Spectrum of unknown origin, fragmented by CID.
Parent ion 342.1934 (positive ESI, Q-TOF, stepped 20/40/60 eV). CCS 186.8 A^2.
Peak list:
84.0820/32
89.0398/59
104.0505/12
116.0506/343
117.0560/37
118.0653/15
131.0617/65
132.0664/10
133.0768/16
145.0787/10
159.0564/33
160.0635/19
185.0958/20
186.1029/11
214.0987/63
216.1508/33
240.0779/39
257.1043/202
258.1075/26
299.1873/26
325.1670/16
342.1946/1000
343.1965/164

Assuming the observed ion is [M+H]+, M is 342.1934 - 1.0073 = 341.1861 Da.
32 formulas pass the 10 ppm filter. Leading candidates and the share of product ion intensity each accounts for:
C16H28N3O3P -2.1 ppm, 72%
C18H23N5O2 +2.8 ppm, 82%
C16H22F3N5 +9.9 ppm, 79%
The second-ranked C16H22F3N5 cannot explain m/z 299.1873, whereas C18H23N5O2 assigns it as C17H23N4O+.
The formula C18H23N5O2 best accounts for the observed fragments, at +2.8 ppm and RDBE 10.
Key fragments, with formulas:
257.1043 C13H13N4O2+, loss of piperidine (C5H11N)
240.0779 C13H10N3O2+, loss of C5H14N2
216.1508 C13H18N3+, loss of C5H6N2O2
214.0987 C12H12N3O+, loss of C6H12N2O
159.0564 C9H7N2O+, loss of C9H17N3O
131.0617 C8H7N2+, loss of C10H17N3O2
116.0506 C8H6N+, loss of C10H18N4O2
89.0398 C7H5+, loss of C11H19N5O2
84.0820 C5H10N+, loss of C13H14N4O2; tetrahydropyridinium (piperidine type)
Fragment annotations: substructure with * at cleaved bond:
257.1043 *Cc1cccc(-c2noc(C3(NC(N)=O)CC3)n2)c1
240.0779 *Cc1cccc(-c2noc(C3(NC(*)=O)CC3)n2)c1
214.0987 *Cc1cccc(-c2noc(C3(N*)CC3)n2)c1
159.0564 *Cc1cccc(-c2noc(*)n2)c1
Identified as C1CCCN(Cc2cccc(-c3noc(C4(NC(N)=O)CC4)n3)c2)C1 (molecular formula C18H23N5O2).
